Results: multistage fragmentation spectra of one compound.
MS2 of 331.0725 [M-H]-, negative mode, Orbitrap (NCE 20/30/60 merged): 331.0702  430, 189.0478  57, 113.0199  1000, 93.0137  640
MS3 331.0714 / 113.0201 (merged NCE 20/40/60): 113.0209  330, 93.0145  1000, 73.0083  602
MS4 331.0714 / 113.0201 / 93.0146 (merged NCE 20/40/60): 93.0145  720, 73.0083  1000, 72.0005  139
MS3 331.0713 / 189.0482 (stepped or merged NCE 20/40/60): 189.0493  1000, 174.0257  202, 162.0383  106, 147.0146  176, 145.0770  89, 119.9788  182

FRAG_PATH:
C17H13F2N2OS-, minus C11H10N2OS gives C6H3F2-, minus FH gives C6H2F-
C17H13F2N2OS-, minus C7H4F2O gives C10H9N2S-
From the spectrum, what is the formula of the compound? C17H14F2N2OS
Structural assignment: CC1CCc2sc(NC(=O)c3c(F)cccc3F)c(C#N)c2C1
